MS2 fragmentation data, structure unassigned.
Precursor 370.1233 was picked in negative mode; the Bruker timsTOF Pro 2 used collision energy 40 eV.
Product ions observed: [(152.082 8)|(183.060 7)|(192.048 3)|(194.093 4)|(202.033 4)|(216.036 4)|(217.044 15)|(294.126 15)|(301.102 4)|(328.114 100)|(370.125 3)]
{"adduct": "[M-H]-", "neutral_losses": "C2H2O (ketene) to 328.114", "formula": "C19H21N3O3S", "name": "1-acetyl-N-[4-(2,3-dihydro-1-benzofuran-5-yl)-1,3-thiazol-2-yl]piperidine-2-carboxamide", "smiles": "CC(=O)N1CCCCC1C(=O)Nc1nc(-c2ccc3c(c2)CCO3)cs1"}
